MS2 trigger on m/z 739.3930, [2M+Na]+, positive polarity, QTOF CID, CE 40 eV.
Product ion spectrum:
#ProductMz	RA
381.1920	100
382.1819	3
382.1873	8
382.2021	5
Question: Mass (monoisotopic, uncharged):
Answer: 358.2005
Question: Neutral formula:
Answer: C19H26N4O3
Question: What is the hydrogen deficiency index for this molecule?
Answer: 9
